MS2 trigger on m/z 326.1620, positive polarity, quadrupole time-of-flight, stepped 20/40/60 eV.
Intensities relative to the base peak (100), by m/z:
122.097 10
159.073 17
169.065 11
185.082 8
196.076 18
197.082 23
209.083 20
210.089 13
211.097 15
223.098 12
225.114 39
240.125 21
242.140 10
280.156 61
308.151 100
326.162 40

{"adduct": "[M+H]+", "formula": "C17H19N5O2", "smiles": "C=CC(O)C(=O)N1CCC(c2nccc(-c3cncnc3)n2)CC1"}
